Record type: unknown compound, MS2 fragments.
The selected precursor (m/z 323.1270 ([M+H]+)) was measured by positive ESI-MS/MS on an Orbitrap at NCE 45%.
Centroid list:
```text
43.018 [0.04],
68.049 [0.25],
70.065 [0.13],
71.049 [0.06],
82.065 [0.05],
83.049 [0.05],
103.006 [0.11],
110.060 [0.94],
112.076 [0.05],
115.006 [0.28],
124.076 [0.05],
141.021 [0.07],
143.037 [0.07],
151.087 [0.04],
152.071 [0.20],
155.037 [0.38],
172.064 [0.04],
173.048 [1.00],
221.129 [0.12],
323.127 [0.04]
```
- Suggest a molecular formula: C15H19ClN4O2
- SMILES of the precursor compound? Cc1noc(C)c1CCC(=O)N1CC(Cn2cc(Cl)cn2)C1
